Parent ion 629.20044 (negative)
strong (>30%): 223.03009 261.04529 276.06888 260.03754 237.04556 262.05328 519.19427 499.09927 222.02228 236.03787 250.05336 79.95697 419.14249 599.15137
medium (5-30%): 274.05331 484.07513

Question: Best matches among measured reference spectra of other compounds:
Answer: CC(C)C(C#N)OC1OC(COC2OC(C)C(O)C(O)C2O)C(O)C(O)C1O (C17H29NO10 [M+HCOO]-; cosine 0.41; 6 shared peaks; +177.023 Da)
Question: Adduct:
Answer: [M-H]-
Question: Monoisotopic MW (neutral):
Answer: 630.2070
Question: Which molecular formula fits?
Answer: C31H38N2O8S2
Question: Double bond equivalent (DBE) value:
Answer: 14
Question: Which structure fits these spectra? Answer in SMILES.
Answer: CCN1C(=CC=CC2=[N+](CCCCCC(=O)O)c3ccc(S(=O)(=O)O)cc3C2(C)C)C(C)(C)c2cc(S(=O)(=O)[O-])ccc21
Question: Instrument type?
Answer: Orbitrap ID-X
Question: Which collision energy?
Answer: NCE 60
